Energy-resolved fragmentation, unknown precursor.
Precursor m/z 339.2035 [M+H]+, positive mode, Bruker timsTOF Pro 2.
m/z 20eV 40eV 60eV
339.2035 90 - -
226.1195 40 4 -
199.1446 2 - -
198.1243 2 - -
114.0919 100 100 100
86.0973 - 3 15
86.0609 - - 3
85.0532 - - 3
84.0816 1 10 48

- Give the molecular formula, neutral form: C16H26N4O4
- Top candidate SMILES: CCN1CCOCC1C(=O)N1CC(OCc2nnc(C(C)C)o2)C1
- Proper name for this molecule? 4-ethyl-3-(3-{[5-(propan-2-yl)-1,3,4-oxadiazol-2-yl]methoxy}azetidine-1-carbonyl)morpholine
